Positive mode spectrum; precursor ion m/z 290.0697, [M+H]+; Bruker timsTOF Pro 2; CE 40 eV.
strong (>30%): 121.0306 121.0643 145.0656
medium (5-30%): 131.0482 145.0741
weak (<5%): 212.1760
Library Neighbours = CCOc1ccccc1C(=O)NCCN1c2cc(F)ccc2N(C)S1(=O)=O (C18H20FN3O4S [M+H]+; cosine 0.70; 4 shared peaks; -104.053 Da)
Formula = C11H15NO6S
Smiles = COCC(NS(=O)(=O)c1ccccc1OC)C(=O)O
Name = 3-methoxy-2-(2-methoxybenzenesulfonamido)propanoic acid
